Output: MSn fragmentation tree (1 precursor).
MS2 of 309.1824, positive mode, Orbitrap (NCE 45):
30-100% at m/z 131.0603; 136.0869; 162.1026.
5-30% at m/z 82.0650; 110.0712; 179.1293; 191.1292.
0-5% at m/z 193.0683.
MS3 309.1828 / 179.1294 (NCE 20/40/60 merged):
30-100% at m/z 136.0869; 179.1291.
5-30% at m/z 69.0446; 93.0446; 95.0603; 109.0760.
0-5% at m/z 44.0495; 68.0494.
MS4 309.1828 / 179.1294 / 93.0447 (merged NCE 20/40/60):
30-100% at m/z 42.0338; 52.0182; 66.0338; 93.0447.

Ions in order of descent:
C17H21N6+, minus C8H6N2 gives C9H15N4+, minus C4H10N2 gives C5H5N2+
1. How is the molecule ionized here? [M+H]+
2. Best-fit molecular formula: C17H20N6
3. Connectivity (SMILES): Cc1nccc(N2CCN(Cc3nc4ccccc4[nH]3)CC2)n1
